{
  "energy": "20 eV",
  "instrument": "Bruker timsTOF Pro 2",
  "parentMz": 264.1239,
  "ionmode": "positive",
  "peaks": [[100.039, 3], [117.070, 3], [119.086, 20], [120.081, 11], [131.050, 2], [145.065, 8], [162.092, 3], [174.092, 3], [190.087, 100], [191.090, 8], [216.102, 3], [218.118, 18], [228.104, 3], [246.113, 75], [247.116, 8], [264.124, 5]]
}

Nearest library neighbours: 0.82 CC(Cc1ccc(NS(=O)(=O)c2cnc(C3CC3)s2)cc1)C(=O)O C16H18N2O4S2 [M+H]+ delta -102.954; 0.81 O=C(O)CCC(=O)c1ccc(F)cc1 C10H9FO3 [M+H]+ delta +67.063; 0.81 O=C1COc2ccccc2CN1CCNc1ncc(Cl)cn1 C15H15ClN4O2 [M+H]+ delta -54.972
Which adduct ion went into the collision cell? [M+H]+
Which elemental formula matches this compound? C14H17NO4
Write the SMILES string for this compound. CC1(c2ccccc2)CC(=O)N(CC(O)CO)C1=O
